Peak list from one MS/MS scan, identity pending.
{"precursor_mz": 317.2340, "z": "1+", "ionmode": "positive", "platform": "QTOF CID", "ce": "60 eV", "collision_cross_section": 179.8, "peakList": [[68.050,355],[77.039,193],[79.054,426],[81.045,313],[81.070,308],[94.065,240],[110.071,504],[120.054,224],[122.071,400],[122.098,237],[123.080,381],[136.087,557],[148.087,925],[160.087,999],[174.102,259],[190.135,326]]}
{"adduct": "[M+H]+", "formula": "C18H28N4O", "smiles": "C1CC(CN2CC(c3nc(C4CC4)n[nH]3)C(C3CC3)C2)CCO1"}
